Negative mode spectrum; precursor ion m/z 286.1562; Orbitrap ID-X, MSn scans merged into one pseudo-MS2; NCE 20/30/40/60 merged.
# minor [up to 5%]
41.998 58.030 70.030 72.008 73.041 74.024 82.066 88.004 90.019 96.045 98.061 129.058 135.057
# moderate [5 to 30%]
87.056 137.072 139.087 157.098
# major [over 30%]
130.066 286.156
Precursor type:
[M-H]-
Neutral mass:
287.1634
What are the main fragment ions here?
157.098 C7H13N2O2-, 139.087 C7H11N2O-, 137.072 C7H9N2O-, 130.066 C9H8N-, 87.056 C3H7N2O-
m/z 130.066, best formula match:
C9H8N-
Elemental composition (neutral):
C16H21N3O2
Moieties:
amide, alcohol, primary amine, benzene ring, indole, piperidine
Proposed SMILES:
NC(Cc1c[nH]c2ccccc12)C(=O)N1CCCC(O)C1
